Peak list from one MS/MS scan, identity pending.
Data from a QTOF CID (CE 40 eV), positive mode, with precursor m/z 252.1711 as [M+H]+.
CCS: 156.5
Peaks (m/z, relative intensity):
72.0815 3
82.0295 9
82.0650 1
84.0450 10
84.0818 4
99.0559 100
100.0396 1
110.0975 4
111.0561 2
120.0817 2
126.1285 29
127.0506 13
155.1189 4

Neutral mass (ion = [M+H]+): 252.1711 - 1.0073 = 251.1638 Da.
Within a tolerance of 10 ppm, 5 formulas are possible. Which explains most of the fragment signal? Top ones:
C13H21N3O2 +1.8 ppm, 99%
C10H22FN3O3 -2.8 ppm, 20%
C8H22ClN7 +5.2 ppm, 27%
Note: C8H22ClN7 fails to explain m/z 82.0295, but C13H21N3O2 accounts for it as C4H4NO+.
Scoring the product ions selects C13H21N3O2 (mass error +1.8 ppm, RDBE 5).
Given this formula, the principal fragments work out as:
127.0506 C5H7N2O2+, loss of C8H15N
126.1285 C8H16N+, loss of C5H6N2O2
99.0559 C4H7N2O+, loss of C9H15NO
84.0450 C4H6NO+, loss of C9H16N2O
82.0295 C4H4NO+, loss of C9H18N2O
Assigned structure NC(=O)NC1(C(=O)N(C2CCC2)C2CCC2)CC1; molecular formula C13H21N3O2.
